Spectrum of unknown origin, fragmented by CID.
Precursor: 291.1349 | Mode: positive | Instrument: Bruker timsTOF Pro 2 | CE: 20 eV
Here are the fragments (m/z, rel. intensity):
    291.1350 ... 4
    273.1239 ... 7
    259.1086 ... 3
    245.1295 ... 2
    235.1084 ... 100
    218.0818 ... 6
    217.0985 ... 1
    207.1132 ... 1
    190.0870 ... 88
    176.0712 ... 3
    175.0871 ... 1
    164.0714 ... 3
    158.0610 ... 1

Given [M+H]+, one obtains M = 291.1349 - 1.0073 = 290.1276 Da.
30 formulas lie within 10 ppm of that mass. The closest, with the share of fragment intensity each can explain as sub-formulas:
C15H18N2O4 +3.3 ppm, 99%
C13H20F2N2OS +4.1 ppm, 54%
C9H19N6O3P +6.9 ppm, 97%
C8H15FN8O3 +8.6 ppm, 92%
Coverage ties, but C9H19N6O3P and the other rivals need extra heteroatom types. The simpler C15H18N2O4 is right (+3.3 ppm; RDBE 8).
Product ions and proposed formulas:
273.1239 C15H17N2O3+, loss of water (H2O)
235.1084 C12H15N2O3+, loss of C3H4O
218.0818 C12H12NO3+, loss of C3H7NO
190.0870 C11H12NO2+, loss of C4H7NO2
164.0714 C9H10NO2+, loss of C6H9NO2
Fragment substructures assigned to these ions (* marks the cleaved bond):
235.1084 *NC1CCc2cc(C(=O)OC)ccc2NC1=O
218.0818 *C1CCc2cc(C(=O)OC)ccc2NC1=O
164.0714 *Cc1cc(C(=O)OC)ccc1N*
Pretty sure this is CCC(=O)NC1CCc2cc(C(=O)OC)ccc2NC1=O - formula checks out as C15H18N2O4.
